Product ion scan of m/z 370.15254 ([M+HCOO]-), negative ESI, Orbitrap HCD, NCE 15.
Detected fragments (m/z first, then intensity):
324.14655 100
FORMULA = C17H19N5O2
FRAGMENTS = 324.14655 C17H18N5O2-
SMILES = Cc1nc(NCC2(O)CCOC2)c2cnn(-c3ccccc3)c2n1
